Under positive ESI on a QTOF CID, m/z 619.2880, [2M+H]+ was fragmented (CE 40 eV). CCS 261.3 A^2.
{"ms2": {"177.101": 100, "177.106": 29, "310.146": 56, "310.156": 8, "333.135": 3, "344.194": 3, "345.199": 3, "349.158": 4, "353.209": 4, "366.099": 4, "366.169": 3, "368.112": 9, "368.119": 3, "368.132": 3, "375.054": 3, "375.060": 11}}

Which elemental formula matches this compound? C14H17F2N5O
Which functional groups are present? amide; pyrazole
Candidate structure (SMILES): O=C(Nc1cnn(C(F)F)c1)c1cc(C2CCCCC2)n[nH]1
